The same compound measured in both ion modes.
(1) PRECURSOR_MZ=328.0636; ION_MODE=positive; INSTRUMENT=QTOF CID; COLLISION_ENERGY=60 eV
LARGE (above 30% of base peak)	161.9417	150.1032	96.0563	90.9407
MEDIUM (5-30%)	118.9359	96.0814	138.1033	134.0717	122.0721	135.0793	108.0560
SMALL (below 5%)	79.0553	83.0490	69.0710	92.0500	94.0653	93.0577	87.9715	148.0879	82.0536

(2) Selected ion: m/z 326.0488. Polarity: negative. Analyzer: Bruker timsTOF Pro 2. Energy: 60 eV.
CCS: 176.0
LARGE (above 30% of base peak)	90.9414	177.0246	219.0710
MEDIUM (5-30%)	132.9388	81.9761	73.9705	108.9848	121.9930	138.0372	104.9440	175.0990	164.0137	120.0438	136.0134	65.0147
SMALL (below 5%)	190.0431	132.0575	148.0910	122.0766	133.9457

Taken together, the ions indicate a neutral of 327.0563 from 328.0636 as [M+H]+; 327.0561 from 326.0488 as [M-H]-.
FORMULA: C12H14ClN5O2S
FRAGMENTS: from the [M-H]- precursor, 175.0990 C9H11N4-, 132.9388 C3ClNOS-, 104.9440 C2ClNS-, 81.9761 C3NS-, 65.0147 C3HN2-
SMILES: O=C(NCc1nnc2n1CCCCC2)c1snc(O)c1Cl
